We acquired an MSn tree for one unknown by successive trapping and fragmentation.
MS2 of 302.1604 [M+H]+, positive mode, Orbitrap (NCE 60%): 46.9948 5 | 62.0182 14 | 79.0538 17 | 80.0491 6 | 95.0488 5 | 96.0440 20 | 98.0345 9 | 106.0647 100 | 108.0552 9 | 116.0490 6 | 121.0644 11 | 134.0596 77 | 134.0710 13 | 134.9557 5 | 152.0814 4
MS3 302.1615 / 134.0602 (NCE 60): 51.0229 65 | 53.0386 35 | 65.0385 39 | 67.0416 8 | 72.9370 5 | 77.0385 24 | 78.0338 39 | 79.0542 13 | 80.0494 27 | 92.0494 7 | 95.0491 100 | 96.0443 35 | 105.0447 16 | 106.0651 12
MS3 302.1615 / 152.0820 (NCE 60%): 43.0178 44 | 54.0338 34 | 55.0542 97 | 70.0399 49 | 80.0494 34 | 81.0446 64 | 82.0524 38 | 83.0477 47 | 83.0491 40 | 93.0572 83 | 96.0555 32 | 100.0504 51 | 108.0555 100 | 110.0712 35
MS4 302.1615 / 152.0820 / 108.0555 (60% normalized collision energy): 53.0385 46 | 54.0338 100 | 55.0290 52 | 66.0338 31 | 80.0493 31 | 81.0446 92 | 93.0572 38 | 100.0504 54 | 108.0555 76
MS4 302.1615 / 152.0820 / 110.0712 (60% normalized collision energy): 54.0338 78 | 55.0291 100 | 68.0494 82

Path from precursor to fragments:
C15H20N5O2+, minus C7H12N4O gives C8H8NO+
C15H20N5O2+, minus C8H10N2O gives C7H10N3O+, minus C2H4O gives C5H6N3+
C15H20N5O2+, minus C8H10N2O gives C7H10N3O+, minus C2H2O gives C5H8N3+
- Formula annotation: C15H19N5O2
- Translate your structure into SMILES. C(C)c1cnccc1C(=O)NCC1CCC(c2ncn[nH]2)O1
